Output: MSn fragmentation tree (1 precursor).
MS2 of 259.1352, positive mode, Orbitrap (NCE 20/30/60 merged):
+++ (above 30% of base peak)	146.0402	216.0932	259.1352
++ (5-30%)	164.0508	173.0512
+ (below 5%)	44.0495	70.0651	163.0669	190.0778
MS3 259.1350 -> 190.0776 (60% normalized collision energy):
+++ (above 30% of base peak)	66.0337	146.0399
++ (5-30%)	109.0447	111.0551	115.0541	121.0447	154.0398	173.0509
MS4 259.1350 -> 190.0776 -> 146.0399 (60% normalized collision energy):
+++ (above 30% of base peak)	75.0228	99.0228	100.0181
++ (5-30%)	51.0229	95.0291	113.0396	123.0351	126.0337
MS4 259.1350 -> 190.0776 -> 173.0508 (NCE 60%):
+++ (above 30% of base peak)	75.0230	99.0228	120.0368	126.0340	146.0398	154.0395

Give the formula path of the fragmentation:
C14H16FN4+ -(C4H7N)-> C10H9FN3+ -(CH4N2)-> C9H5FN+
C14H16FN4+ -(C4H7N)-> C10H9FN3+ -(H3N)-> C10H6FN2+
1. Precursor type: [M+H]+
2. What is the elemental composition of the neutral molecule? C14H15FN4
3. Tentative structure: Fc1ccc(-c2cncc(N3CCNCC3)n2)cc1
